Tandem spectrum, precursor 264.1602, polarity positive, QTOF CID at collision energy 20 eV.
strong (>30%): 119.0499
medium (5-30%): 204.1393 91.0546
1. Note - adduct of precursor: [M+H]+
2. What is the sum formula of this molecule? C15H21NO3
3. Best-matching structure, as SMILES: COC(=O)C(CC(C)C)NC(=O)c1cccc(C)c1
